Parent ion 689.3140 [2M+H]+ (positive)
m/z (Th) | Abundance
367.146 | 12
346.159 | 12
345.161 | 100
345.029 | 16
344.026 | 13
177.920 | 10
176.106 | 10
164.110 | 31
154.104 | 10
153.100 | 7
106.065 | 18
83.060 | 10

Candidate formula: C19H21FN2O3. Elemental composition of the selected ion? C38H43F2N4O6+. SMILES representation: COc1cc(C(=O)NCc2ccc(NC(=O)C(C)C)cc2)ccc1F. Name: 4-fluoro-3-methoxy-N-{[4-(2-methylpropanamido)phenyl]methyl}benzamide. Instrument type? Bruker timsTOF Pro 2. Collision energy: stepped 20/40/60 eV. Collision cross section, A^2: 241.1.
